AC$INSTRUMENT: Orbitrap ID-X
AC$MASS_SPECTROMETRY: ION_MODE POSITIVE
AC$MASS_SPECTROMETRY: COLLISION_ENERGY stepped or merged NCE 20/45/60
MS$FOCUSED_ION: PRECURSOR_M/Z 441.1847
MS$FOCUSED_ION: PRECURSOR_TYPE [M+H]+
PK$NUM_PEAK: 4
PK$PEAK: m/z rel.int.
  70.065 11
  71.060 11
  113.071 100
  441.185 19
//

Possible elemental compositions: C24H28N2O4S (+1.0 ppm), C24H26ClFN4O (-1.1 ppm), C21H26F6O3 (-2.7 ppm); 103 CHNOPSFCl formulas within 5 ppm. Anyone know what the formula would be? C24H26ClFN4O. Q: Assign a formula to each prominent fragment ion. 113.071 C5H9N2O+, 71.060 C3H7N2+, 70.065 C4H8N+. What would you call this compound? Sertindole. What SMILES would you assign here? O=C1NCCN1CCN1CCC(c2cn(-c3ccc(F)cc3)c3ccc(Cl)cc23)CC1.
